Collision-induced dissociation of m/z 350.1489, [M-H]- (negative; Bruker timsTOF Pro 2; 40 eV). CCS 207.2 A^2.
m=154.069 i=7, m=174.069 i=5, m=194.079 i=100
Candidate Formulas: C13H26FN5OS2 (-0.3 ppm), C13H26N3O6P (+0.7 ppm), C18H20F3N3O (+0.9 ppm), C15H24F3N3OS (-8.7 ppm); 52 CHNOPSFCl formulas within 10 ppm
Formula: C18H20F3N3O
Groups: amide, benzene ring, imidazole, trifluoromethyl
Smiles: O=C(NCc1ccc(-c2c[nH]cn2)cc1)C1CCC(C(F)(F)F)CC1
Name: N-{[4-(1H-imidazol-4-yl)phenyl]methyl}-4-(trifluoromethyl)cyclohexane-1-carboxamide
